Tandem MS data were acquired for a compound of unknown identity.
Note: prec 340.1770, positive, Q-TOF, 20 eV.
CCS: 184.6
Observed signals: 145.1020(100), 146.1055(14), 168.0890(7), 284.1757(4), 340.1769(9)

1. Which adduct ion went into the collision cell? [M+H]+
2. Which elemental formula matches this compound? C18H21N5O2
3. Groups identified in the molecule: amide; benzene ring
4. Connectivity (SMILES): CC1(C(=O)N2CC(n3cc(C(N)=O)nn3)C2)CCCc2ccccc21
